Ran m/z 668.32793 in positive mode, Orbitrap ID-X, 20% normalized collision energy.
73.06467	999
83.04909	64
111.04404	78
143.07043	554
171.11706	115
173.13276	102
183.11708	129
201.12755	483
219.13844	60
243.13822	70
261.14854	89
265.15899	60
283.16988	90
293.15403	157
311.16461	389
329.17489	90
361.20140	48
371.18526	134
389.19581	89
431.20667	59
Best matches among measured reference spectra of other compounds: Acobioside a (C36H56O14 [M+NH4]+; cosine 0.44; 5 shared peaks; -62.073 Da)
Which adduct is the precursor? [M+NH4]+
Elemental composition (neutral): C33H46O13
Main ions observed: 389.19581 C22H29O6+; 371.18526 C22H27O5+; 329.17489 C20H25O4+; 261.14854 C16H21O3+; 243.13822 C16H19O2+; 143.07043 C7H11O3+; 111.04404 C6H7O2+; 73.06467 C4H9O+
Calc. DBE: 11
What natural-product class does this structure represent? Terpenoids; Diterpenoids
Putative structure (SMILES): CCC(C)(OC(C)=O)C(=O)OC1C(OC(C)=O)CC2C(C)(C3CC4C=COC4O3)C(C)CC(OC(C)=O)C2(COC(C)=O)C12CO2
Proper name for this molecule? Clerodendrin b acetate
Known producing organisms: Volkameria inermis
